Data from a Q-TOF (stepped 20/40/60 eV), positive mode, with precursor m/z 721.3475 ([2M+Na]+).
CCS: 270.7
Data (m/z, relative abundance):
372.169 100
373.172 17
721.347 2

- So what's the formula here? C21H23N3O2
- Composition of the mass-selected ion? C42H46N6NaO4+
